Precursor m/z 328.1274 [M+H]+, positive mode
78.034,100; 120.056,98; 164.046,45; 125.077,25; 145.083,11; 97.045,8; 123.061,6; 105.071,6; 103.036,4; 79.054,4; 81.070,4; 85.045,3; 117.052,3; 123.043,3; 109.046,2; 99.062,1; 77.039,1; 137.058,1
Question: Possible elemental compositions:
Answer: C17H20ClF2NO (-0.1 ppm), C15H16F3N3O2 (+2.0 ppm), C18H15F2N3O (+5.5 ppm), C11H23Cl2N5O2 (-8.4 ppm), C18H13N7 (-9.5 ppm); 51 CHNOPSFCl formulas within 10 ppm
Question: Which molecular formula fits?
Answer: C15H16F3N3O2
Question: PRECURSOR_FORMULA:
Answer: C15H17F3N3O2+
Question: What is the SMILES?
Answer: O=c1onc(-c2ccccn2)n1CC1CCC(C(F)(F)F)CC1
Question: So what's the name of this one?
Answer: 3-(pyridin-2-yl)-4-{[4-(trifluoromethyl)cyclohexyl]methyl}-4,5-dihydro-1,2,4-oxadiazol-5-one
Question: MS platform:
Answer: Bruker timsTOF Pro 2
Question: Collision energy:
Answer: 40 eV
Question: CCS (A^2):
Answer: 171.4
